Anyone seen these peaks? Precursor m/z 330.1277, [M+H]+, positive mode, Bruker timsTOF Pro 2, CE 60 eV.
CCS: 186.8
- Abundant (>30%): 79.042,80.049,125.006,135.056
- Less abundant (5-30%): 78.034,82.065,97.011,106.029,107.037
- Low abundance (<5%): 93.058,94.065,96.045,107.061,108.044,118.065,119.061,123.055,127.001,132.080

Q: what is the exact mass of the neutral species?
329.1198
Neutral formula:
C17H19N3O2S
Which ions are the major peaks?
125.006 C6H5OS+, 80.049 C5H6N+, 79.042 C5H5N+
What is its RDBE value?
10
Top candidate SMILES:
Cc1ccc(C(=O)NC2CCN(C(=O)c3ccncc3)CC2)s1
